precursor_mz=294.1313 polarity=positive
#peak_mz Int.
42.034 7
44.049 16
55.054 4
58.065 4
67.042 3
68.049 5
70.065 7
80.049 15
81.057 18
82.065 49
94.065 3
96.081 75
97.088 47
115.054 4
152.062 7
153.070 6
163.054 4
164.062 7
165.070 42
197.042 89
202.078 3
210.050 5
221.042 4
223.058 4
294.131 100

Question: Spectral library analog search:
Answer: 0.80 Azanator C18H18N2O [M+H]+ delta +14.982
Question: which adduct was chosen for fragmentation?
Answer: [M+H]+
Question: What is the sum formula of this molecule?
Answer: C19H19NS
Question: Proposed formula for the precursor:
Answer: C19H20NS+
Question: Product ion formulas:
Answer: 197.042 C13H9S+; 165.070 C13H9+; 97.088 C6H11N+; 96.081 C6H10N+; 82.065 C5H8N+; 81.057 C5H7N+; 80.049 C5H6N+; 44.049 C2H6N+
Question: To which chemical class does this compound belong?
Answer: Benzothiopyrans / 1-benzothiopyrans
Question: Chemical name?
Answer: pimethixene
Question: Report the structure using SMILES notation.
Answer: CN1CCC(=C2c3ccccc3Sc3ccccc32)CC1
Question: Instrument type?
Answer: Orbitrap ID-X, MSn scans merged into one pseudo-MS2
Question: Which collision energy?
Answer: stepped or merged NCE 20/40/45/60
